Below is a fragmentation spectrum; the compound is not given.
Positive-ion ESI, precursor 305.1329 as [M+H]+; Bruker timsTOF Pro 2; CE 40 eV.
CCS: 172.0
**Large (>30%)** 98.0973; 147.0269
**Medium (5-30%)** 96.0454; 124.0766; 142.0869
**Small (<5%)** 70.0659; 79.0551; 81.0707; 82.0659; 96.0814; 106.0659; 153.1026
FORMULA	C16H20N2O2S
SMILES	CC1(O)CCCN(C(=O)NCc2cc3ccccc3s2)C1
